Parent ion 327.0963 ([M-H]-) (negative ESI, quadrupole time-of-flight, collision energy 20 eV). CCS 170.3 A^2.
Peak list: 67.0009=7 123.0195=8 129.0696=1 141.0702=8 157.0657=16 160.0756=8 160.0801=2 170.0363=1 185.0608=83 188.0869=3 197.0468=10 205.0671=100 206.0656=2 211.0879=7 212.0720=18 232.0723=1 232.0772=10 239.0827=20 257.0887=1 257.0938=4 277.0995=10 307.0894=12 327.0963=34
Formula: C15H15F3N2O3
Name: N-[3-(difluoromethoxy)-5-methyl-1,2-oxazol-4-yl]-3-(2-fluorophenyl)butanamide
Smiles: Cc1onc(OC(F)F)c1NC(=O)CC(C)c1ccccc1F
